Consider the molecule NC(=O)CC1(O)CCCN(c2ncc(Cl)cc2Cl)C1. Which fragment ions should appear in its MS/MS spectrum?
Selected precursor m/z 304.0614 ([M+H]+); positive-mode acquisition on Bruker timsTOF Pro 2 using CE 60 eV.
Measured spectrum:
+++ (above 30% of base peak): [77.0386 [C6H5+], 79.0543 [C6H7+], 111.9953 [C5H3ClN+], 145.9562 [C5H2Cl2N+], 174.9834 [C6H5Cl2N2+]]
++ (5-30%): [80.0493 [C5H6N+], 94.0653 [C6H8N+], 109.9796 [C5HClN+], 128.0141, 139.0064 [C6H4ClN2+], 162.9828 [C5H5Cl2N2+], 172.9672 [C6H3Cl2N2+], 198.9843 [C8H5Cl2N2+], 200.9906, 224.9988 [C10H7Cl2N2+], 241.0302 [C11H11Cl2N2+]]
